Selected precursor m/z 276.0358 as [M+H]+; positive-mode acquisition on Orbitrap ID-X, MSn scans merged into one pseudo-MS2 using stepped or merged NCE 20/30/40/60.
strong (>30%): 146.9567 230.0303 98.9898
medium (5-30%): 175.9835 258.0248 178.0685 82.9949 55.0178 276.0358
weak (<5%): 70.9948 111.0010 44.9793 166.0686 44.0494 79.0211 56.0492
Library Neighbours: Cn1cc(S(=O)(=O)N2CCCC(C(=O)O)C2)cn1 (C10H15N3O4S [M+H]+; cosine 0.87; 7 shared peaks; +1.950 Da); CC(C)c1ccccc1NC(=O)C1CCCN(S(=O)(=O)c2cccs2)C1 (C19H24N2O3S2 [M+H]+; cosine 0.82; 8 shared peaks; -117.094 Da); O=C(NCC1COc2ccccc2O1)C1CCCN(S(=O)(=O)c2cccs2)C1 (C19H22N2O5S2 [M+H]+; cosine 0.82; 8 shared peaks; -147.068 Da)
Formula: C10H13NO4S2
Precursor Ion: C10H14NO4S2+
Fragments: 258.0248 C10H12NO3S2+; 230.0303 C9H12NO2S2+; 175.9835 C5H6NO2S2+; 146.9567 C4H3O2S2+; 82.9949 C4H3S+
Smiles: O=C(O)C1CCCN(S(=O)(=O)c2cccs2)C1
